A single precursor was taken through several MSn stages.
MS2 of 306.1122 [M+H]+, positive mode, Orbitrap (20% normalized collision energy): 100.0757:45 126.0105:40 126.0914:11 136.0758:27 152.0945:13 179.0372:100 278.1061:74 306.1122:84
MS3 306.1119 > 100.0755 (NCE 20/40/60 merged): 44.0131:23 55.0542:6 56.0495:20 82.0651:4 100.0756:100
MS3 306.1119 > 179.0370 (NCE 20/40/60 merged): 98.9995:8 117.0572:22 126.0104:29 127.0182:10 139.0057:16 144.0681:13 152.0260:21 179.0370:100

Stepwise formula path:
C14H17ClN5O+ -(C9H7ClN4)-> C5H10NO+
1. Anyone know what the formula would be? C14H16ClN5O
2. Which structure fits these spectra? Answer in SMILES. C1CCCN(Cc2cn(Cc3cncc(Cl)c3)nn2)C1=O
